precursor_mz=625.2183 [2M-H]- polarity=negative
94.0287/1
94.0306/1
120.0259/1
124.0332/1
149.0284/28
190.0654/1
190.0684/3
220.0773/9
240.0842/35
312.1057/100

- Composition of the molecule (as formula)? C15H17F2NO4
- Elemental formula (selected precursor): C30H33F4N2O8-
- Annotate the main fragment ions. 312.1057 C15H16F2NO4-, 240.0842 C12H12F2NO2-, 149.0284 C8H4FNO-
- Predicted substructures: carboxylic acid; amide; benzene ring; aryl fluoride
- Known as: 3-{N-[(2,3-difluorophenyl)methyl]-1-(oxolan-2-yl)formamido}propanoic acid
- Top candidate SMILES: O=C(O)CCN(Cc1cccc(F)c1F)C(=O)C1CCCO1
- Instrument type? Bruker timsTOF Pro 2
- Which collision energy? stepped 20/40/60 eV
- CCS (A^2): 239.7
